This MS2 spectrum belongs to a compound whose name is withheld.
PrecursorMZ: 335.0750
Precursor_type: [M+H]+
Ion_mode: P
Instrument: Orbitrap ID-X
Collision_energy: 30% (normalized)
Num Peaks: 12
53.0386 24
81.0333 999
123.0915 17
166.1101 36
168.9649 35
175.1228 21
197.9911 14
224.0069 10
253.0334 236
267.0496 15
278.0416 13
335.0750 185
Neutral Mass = 334.0681
Precursor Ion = C16H20BrN2O+
Fragments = 253.0334 C11H14BrN2+; 168.9649 C7H6Br+; 166.1101 C9H14N2O+; 81.0333 C5H5O+
Formula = C16H19BrN2O
Rdbe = 8
Groups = tertiary amine, benzene ring, piperazine, furan, aryl bromide
Smiles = Brc1ccccc1CN1CCN(Cc2ccco2)CC1
